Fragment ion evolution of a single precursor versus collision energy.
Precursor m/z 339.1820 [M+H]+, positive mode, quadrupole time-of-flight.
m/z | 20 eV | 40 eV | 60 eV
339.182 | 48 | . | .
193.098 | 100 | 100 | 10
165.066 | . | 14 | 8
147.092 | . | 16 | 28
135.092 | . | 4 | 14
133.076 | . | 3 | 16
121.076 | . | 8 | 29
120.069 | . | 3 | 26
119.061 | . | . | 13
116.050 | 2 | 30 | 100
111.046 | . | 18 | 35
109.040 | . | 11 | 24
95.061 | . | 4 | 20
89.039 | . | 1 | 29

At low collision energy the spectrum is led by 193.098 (C10H13N2O2+); at high energy, 116.050 (C8H6N+) takes over.
formula	C19H22N4O2
smiles	C1CCOC(c2nccn2C)C1C(=O)N(C)Cc1ccc(C#N)cc1
